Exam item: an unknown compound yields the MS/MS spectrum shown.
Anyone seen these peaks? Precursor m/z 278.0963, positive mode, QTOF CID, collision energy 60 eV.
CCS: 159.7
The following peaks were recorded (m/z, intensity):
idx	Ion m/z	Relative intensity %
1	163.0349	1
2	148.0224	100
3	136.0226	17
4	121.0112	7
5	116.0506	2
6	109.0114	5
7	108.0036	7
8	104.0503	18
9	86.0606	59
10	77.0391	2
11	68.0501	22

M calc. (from [M+H]+): 278.0963 - 1.0073 = 277.0890 Da
My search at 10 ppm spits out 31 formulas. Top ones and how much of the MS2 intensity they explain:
C7H14F3N3O5 +1.7 ppm, 66%
C13H15N3O2S +1.9 ppm, 99%
C10H16FN3O3S -2.2 ppm, 58%
Selected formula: C13H15N3O2S (error +1.9 ppm, RDBE 8).
Formulas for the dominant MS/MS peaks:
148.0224 C8H6NS+, loss of C5H10N2O2
136.0226 C7H6NS+, loss of C6H10N2O2
86.0606 C4H8NO+, loss of C9H8N2OS
68.0501 C4H6N+, loss of C9H10N2O2S
Product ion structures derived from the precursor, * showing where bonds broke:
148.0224 *Cc1nc2ccccc2s1
136.0226 *c1nc2ccccc2s1
86.0606 *C1CC(O)CN1
68.0501 *C1CNC(*)C1
Taken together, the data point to O=C(NCc1nc2ccccc2s1)C1CC(O)CN1 (C13H15N3O2S).
